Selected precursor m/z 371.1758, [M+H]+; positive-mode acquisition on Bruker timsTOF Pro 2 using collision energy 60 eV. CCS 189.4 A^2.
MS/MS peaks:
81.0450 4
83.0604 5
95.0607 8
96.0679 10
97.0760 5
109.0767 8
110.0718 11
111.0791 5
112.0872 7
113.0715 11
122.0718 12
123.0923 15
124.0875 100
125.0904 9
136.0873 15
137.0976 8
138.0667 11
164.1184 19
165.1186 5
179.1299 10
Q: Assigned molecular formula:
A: C16H26N4O4S
Q: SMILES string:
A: Cc1cc(N2CCCC(NS(=O)(=O)CC3CCCCO3)C2=O)n(C)n1
Q: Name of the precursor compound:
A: N-[1-(1,3-dimethyl-1H-pyrazol-5-yl)-2-oxopiperidin-3-yl]-1-(oxan-2-yl)methanesulfonamide
